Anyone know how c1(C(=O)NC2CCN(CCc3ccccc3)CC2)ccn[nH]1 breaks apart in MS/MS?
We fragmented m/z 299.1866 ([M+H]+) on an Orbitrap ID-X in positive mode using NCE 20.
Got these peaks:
strong (>30%): 299.187 [C17H23N4O+] 188.143 [C13H18N+]
weak (<5%): 178.098 [C9H12N3O+] 105.070 [C8H9+]
